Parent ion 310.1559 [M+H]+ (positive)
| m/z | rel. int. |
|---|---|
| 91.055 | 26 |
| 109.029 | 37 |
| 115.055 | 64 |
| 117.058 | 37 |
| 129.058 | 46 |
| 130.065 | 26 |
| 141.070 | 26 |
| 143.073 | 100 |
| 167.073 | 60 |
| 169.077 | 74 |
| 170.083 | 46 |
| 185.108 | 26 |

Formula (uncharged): C18H19N3O2
Major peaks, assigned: 170.083 C11H10N2+; 169.077 C11H9N2+; 167.073 C12H9N+; 117.058 C8H7N+; 109.029 C6H5O2+
Any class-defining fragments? 91.055 = benzyl/tropylium
In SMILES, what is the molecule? Cc1cc(C)n(-c2ccccc2CNC(=O)c2occc2C)n1
MS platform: Bruker timsTOF Pro 2
Which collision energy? 60 eV
Collision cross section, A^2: 171.8
